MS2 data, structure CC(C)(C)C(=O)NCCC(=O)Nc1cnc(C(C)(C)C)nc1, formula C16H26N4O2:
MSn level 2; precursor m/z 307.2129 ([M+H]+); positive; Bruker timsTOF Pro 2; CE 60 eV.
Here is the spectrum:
++ 5-30%: 69.045 / 95.061 / 109.064 / 109.076 / 122.072 / 163.074 / 163.111 / 178.098
+++ above 30% of base peak: 96.057 / 136.088 / 137.095 / 152.119 / 176.082 / 190.098 / 191.105 / 206.129
